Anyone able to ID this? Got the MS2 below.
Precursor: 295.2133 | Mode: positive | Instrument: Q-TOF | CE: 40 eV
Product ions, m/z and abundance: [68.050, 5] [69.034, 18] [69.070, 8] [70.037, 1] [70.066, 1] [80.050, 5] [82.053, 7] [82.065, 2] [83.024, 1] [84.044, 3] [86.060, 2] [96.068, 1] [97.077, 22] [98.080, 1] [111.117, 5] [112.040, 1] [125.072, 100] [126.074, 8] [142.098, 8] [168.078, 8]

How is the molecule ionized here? [M+H]+
Molecular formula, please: C15H26N4O2
Molecule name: 3-[(1-ethylcyclopentyl)methyl]-1-[3-(3-methyl-1,2,4-oxadiazol-5-yl)propyl]urea
Report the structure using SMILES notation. CCC1(CNC(=O)NCCCc2nc(C)no2)CCCC1
